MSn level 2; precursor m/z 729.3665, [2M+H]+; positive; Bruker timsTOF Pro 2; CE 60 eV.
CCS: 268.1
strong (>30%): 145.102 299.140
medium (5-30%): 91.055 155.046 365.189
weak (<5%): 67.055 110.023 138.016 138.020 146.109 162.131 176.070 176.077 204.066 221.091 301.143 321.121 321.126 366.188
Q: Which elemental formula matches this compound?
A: C22H24N2O3
Q: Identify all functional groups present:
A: amide; imide; benzene ring
Q: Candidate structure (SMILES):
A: c1ccccc1C1(CNC(=O)CN2C(=O)C3C4C=CC(C4)C3C2=O)CCC1
